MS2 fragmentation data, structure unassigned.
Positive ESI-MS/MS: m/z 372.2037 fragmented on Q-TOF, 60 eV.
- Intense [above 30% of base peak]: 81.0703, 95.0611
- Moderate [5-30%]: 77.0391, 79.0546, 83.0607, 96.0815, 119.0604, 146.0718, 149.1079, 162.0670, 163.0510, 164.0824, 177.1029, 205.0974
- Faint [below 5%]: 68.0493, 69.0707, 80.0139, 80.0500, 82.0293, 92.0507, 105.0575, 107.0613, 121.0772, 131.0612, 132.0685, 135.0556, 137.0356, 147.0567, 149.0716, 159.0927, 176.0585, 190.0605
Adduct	[M+H]+
Formula	C19H25N5O3
Smiles	C=CCNC(=O)C1(NC(=O)c2cc(Cn3cc(C)cn3)on2)CCCCC1
Name	5-[(4-methyl-1H-pyrazol-1-yl)methyl]-N-{1-[(prop-2-en-1-yl)carbamoyl]cyclohexyl}-1,2-oxazole-3-carboxamide
